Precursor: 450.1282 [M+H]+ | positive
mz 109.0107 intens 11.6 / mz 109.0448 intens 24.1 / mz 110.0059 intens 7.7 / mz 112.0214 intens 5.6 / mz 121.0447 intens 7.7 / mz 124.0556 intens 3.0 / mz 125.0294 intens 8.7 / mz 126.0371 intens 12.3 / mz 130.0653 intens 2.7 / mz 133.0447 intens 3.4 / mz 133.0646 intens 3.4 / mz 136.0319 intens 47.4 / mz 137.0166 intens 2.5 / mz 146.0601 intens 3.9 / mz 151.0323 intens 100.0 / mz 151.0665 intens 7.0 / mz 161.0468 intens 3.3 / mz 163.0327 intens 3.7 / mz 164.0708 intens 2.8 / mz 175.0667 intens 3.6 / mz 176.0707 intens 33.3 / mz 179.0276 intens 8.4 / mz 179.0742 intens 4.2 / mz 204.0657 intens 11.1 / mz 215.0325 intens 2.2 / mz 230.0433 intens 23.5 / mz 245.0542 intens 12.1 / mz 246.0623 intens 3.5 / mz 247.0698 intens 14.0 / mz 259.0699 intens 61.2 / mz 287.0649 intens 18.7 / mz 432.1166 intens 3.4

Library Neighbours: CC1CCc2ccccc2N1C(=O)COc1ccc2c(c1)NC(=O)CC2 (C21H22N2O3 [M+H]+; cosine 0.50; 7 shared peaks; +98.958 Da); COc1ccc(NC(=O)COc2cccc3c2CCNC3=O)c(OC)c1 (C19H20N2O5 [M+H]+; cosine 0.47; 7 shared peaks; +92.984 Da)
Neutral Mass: 449.1209
Formula: C24H20FN3O3S
Fragments: 287.0649 C15H12FN2OS+; 259.0699 C14H12FN2S+; 247.0698 C13H12FN2S+; 230.0433 C13H9FNS+; 176.0707 C10H10NO2+; 151.0323 C7H7N2S+; 136.0319 C8H5FO+; 109.0448 C7H6F+
Class: Isoquinolones and derivatives
Smiles: O=C1NCCc2c(OCC(=O)N3N=C(c4cccs4)CC3c3ccc(F)cc3)cccc21
Instrument: Orbitrap ID-X
Collision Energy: 45% (normalized)
